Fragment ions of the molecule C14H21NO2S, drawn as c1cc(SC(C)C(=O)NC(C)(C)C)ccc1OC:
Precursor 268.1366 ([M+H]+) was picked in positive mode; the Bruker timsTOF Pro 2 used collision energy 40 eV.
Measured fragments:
strong, > 30 %	108.058 [C7H8O+] 134.074 138.014 [C7H6OS+] 139.022 [C7H7OS+] 167.053 [C9H11OS+]
medium, 5–30 %	78.047 [C6H6+] 91.056 [C7H7+] 95.050 [C6H7O+] 111.027 [C6H7S+] 119.050 121.066 135.027 [C8H7S+] 137.006 [C7H5OS+] 152.030 [C8H8OS+] 165.037 [C9H9OS+]
